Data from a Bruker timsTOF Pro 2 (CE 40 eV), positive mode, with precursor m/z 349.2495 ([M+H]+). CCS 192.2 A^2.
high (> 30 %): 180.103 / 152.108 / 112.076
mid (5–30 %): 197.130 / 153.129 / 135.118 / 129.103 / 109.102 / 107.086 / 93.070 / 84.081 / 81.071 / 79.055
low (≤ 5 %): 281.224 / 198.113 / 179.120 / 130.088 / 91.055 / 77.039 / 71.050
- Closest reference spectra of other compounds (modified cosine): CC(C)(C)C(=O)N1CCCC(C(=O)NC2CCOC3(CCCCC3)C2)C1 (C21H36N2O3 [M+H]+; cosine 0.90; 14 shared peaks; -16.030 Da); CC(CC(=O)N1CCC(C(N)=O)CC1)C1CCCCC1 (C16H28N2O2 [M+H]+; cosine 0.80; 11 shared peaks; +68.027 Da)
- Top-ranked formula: C20H32N2O3
- Best-matching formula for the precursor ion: C20H33N2O3+
- Which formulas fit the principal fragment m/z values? 180.103 C10H14NO2+; 152.108 C9H14NO+; 112.076 C6H10NO+
- Anything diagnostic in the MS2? 84.081 = tetrahydropyridinium (piperidine type)
- What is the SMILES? C1(C(=O)N2CCCC(C(=O)NC3CCOC4(CCCCC4)C3)C2)CC1
